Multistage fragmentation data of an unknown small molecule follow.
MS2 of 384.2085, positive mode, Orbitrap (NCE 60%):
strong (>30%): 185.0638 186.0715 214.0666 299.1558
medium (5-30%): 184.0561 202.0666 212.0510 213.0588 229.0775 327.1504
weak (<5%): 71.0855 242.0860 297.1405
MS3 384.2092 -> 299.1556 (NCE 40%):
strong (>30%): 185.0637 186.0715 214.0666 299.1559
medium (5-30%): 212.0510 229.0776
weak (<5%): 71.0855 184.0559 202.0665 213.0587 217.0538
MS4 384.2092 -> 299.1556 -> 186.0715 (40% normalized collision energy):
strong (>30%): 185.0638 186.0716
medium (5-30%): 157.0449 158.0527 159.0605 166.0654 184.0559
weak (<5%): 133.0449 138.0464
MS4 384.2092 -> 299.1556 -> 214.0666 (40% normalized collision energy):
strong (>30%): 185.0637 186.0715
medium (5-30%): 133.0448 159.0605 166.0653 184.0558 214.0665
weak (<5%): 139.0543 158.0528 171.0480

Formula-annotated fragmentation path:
C22H27FN3O2+ -(C4H7NO)-> C18H20FN2O+ -(C6H11NO)-> C12H9FN+
C22H27FN3O2+ -(C4H7NO)-> C18H20FN2O+ -(C5H11N)-> C13H9FNO+
ADDUCT	[M+H]+
FORMULA	C22H26FN3O2
CLASS	Organoheterocyclic compounds > Pyridines and derivatives > Phenylpyridines
SMILES	Cc1c(F)cc(C(=O)NC2CC2)cc1-c1ccc(C(=O)NCC(C)(C)C)cn1
NAME	Losmapimod
